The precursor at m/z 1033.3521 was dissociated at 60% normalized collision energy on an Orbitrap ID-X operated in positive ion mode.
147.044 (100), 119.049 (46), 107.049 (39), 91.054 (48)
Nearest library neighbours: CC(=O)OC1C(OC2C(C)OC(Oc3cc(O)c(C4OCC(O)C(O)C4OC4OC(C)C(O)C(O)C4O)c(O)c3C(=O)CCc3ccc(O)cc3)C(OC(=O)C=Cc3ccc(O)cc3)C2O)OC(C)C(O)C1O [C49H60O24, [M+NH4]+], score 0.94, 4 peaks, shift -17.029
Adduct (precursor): [M+H]+
Best-fit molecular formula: C49H60O24
Groups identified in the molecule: ester; ketone; phenol; alcohol; benzene ring
Inferred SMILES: CC(=O)OC1C(C)OC(OC2C(C)OC(OC3C(C)OC(c4c(O)cc(OC5OC(CO)C(O)C5O)c(C(=O)CCc5ccc(O)cc5)c4O)C(O)C3O)C(O)C2OC(=O)C=Cc2ccc(O)cc2)C(O)C1O
